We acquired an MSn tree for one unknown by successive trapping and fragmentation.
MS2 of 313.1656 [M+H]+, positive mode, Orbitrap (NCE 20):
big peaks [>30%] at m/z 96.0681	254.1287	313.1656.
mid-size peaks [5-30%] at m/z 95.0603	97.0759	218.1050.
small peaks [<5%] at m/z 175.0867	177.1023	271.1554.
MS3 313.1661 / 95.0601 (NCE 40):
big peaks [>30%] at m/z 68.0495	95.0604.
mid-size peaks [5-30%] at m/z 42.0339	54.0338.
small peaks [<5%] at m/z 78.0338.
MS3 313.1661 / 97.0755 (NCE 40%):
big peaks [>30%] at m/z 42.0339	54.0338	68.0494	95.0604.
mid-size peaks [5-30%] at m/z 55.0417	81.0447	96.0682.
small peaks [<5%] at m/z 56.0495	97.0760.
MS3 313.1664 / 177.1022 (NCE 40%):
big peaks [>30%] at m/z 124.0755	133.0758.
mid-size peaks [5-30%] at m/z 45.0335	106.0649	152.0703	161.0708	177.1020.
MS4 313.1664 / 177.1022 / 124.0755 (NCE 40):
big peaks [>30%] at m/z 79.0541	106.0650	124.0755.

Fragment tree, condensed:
C17H21N4O2+, minus C12H14N2O2 gives C5H7N2+
C17H21N4O2+, minus C12H12N2O2 gives C5H9N2+
C17H21N4O2+, minus C7H8N2O gives C10H13N2O+, minus C3H3N gives C7H10NO+
Question: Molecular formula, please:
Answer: C17H20N4O2
Question: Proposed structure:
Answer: CC(=O)Nc1c(OCc2cncn2C)n(C)c2c(C)cccc12
